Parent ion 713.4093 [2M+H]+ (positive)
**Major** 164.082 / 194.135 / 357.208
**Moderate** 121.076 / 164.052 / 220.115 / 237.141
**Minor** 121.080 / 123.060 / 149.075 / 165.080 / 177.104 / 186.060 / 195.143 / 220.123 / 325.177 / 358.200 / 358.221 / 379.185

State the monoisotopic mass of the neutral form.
356.2012
Which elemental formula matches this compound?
C20H25FN4O
Interpreted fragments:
357.208 C20H26FN4O+; 164.082 C8H10N3O+; 121.076 C7H9N2+
Which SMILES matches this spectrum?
O=C(NC1CCc2[nH]cnc2C1)N1CCC(c2ccc(F)cc2C)CC1
MS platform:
Bruker timsTOF Pro 2
CE:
60 eV
Collision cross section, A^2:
274.7
